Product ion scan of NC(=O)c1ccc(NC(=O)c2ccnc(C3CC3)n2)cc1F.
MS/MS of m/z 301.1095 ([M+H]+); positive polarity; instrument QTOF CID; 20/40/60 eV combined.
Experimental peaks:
92.0500|10[C6H6N+] 108.0247|32[C6H3FN+] 110.0412|3[C6H5FN+] 117.0450|3[C7H5N2+] 119.0606|77[C7H7N2+] 121.0766|15[C7H9N2+] 137.0514|7[C7H6FN2+] 138.0355|8[C7H5FNO+] 139.0189|11 164.0146|100[C8H3FNO2+] 165.0666|14[C8H9N2O2+] 181.0412|19[C8H6FN2O2+] 258.1038|3[C14H13FN3O+] 283.0994|13[C15H12FN4O+] 284.0836|71[C15H11FN3O2+] 301.1097|100[C15H14FN4O2+]
CCS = 176.7
